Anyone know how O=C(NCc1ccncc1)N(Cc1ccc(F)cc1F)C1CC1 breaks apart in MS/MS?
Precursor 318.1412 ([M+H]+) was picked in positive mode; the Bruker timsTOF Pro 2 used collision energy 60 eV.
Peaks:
79.043  61
80.051  143
92.050  84
93.058  1000
101.020  34
107.031  24
107.062  282
127.036  616 <C7H5F2+>
135.056  738 <C7H7N2O+>
Ion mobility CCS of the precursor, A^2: 175.4
